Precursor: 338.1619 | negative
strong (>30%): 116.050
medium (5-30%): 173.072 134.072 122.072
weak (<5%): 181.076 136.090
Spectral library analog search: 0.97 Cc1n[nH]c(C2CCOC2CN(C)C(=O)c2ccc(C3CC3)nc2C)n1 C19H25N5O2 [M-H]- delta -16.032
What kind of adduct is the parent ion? [M-H]-
Write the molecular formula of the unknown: C18H21N5O2
Q: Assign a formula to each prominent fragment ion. 173.072 C10H9N2O-; 134.072 C7H8N3-; 116.050 C8H6N-
Which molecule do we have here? 3-cyano-N,4-dimethyl-N-{[(2S,3S)-3-(3-methyl-1H-1,2,4-triazol-5-yl)oxolan-2-yl]methyl}benzamide
Annotated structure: Cc1n[nH]c(C2CCOC2CN(C)C(=O)c2ccc(C)c(C#N)c2)n1
Which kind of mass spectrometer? Bruker timsTOF Pro 2
Energy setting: 40 eV
CCS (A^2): 188.6
